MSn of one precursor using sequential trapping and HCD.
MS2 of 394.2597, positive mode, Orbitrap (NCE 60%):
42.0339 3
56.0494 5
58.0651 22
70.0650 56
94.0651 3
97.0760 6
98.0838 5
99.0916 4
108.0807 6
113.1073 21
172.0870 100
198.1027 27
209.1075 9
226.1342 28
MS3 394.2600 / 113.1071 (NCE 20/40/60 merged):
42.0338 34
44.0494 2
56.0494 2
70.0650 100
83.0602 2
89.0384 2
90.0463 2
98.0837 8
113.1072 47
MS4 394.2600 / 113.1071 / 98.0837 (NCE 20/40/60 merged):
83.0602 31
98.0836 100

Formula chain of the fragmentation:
C23H32N5O+, minus C17H19N3O gives C6H13N2+, minus CH3 gives C5H10N2+
Ion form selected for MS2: [M+H]+
What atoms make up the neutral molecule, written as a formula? C23H31N5O
Structure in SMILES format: CN1CCN(CC#CCOC2CCN(c3nc4c(cc3C#N)CCC4)CC2)CC1
